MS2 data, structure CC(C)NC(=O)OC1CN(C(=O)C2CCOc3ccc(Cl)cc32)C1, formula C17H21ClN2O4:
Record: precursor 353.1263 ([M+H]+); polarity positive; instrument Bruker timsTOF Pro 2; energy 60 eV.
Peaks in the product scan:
strong (>30%): 103.0546 [C8H7+] 132.0573 139.0312 [C8H8Cl+] 167.0262 [C9H8ClO+]
medium (5-30%): 77.0386 [C6H5+] 131.0492 [C9H7O+]
CCS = 176.2
